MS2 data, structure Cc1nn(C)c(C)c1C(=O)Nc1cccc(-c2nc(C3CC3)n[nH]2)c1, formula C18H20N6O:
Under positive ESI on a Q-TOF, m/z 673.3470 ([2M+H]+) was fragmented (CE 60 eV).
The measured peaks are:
DOMINANT (above 30% of base peak)	111.0921 [C6H11N2+]	137.0714 [C7H9N2O+]	337.1777 [C18H21N6O+]
INTERMEDIATE (5-30%)	233.0850
MINOR (below 5%)	227.0911 [C12H11N4O+]
Collision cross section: 266.0
